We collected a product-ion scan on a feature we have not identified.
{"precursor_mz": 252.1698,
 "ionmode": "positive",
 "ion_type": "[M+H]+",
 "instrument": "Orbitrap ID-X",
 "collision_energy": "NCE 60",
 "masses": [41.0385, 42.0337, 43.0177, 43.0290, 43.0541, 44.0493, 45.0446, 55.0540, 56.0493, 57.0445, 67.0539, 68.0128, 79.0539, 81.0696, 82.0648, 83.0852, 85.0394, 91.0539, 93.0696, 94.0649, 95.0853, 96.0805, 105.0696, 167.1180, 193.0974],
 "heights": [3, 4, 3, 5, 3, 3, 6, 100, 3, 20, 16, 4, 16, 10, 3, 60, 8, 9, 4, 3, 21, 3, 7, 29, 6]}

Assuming [M+H]+, what neutral mass results? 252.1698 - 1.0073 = 251.1625 Da.
There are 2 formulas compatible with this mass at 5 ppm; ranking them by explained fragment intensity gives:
C13H21N3O2 -3.4 ppm, 100%
C8H22ClN7 0.0 ppm, 59%
C8H22ClN7 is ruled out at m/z 167.1180, a fragment that C13H21N3O2 explains as C9H15N2O+.
Preferred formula C13H21N3O2 -- -3.4 ppm, RDBE 5, strongest fragment support.
Taking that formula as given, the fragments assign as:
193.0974 C10H13N2O2+, loss of C3H9N
167.1180 C9H15N2O+, loss of C4H7NO
85.0394 C3H5N2O+, loss of C10H17NO
83.0852 C6H11+, loss of C7H11N3O2
81.0696 C6H9+, loss of C7H13N3O2
67.0539 C5H7+, loss of C8H15N3O2
57.0445 C2H5N2+, loss of C11H17NO2
55.0540 C4H7+, loss of C9H15N3O2
43.0290 CH3N2+, loss of C12H19NO2
Likely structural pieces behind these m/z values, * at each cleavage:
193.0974 *C(=O)Nc1cc(C2(C)CCCC2)on1
167.1180 *Nc1cc(C2(C)CCCC2)on1
83.0852 *C1(C)CCCC1
81.0696 *C1(C)CCCC1
Record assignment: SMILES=CC(C)NC(=O)Nc1cc(C2(C)CCCC2)on1; formula=C13H21N3O2
